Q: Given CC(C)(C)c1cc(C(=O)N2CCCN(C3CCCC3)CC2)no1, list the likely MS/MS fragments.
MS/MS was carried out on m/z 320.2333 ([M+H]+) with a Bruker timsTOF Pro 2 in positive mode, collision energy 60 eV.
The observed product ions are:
mz <- c(84.081, 99.056, 127.087, 151.087, 152.071, 170.082, 195.114)
height <- c(2, 4, 2, 19, 100, 3, 7)
